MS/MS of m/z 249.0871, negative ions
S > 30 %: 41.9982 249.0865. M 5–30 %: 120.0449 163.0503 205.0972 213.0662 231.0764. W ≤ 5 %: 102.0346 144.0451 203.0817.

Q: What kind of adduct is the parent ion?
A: [M-H]-
Q: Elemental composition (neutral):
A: C12H14N2O4
Q: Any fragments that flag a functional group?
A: 41.9982 = cyanate
Q: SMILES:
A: NC(=O)c1cccc(C(=O)NCCCC(=O)O)c1
Q: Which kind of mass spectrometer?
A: Orbitrap ID-X, MSn scans merged into one pseudo-MS2
Q: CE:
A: NCE 20/30/40/60 merged
